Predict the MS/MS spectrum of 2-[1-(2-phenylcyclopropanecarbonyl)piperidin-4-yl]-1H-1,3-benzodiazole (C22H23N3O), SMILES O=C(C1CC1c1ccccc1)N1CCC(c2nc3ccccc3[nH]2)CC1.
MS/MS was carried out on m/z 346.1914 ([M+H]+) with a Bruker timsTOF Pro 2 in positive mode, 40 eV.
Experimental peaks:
strong (>30%): 117.070 [C9H9+] 127.055 [C10H7+] 145.066 [C10H9O+] 202.135 [C12H16N3+]
medium (5-30%): 115.055 [C9H7+] 185.108 [C12H13N2+] 200.119 [C12H14N3+] 228.114 [C13H14N3O+]
CCS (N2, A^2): 183.1
